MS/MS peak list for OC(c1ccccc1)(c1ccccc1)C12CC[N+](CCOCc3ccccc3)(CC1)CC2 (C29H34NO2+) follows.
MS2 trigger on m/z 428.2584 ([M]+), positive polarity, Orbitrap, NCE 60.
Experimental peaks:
68.049  6
70.065  2
72.080  2
82.065  19
83.073  10
91.054  25
96.080  100
110.096  18
111.104  7
112.112  2
124.112  17
216.138  3
